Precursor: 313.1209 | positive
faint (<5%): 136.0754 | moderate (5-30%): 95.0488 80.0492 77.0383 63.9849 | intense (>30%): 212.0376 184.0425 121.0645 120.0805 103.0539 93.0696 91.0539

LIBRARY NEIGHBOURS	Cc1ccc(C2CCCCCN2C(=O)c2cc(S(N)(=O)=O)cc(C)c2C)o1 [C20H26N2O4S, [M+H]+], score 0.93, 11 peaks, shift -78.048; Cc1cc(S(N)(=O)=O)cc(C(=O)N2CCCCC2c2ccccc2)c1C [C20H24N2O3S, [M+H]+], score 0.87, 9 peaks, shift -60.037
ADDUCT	[M+H]+
CANDIDATE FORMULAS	C9H18ClF5N4 (-1.3 ppm), C14H20N2O4S (-2.4 ppm), C18H12N6 (+4.1 ppm), C14H17FN2O5 (+4.7 ppm), C13H18FN4O2P (-4.9 ppm); 26 CHNOPSFCl formulas within 5 ppm
FORMULA	C14H20N2O4S
FRAGMENTS	212.0376 C9H10NO3S+, 184.0425 C8H10NO2S+, 120.0805 C8H10N+, 103.0539 C8H7+, 95.0488 C6H7O+, 80.0492 C5H6N+, 77.0383 C6H5+, 63.9849 H2NOS+
DIAGNOSTIC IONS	77.0383 = phenyl
SMILES	Cc1cc(S(N)(=O)=O)cc(C(=O)NCC2CCCO2)c1C
INSTRUMENT	Orbitrap ID-X
COLLISION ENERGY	NCE 60
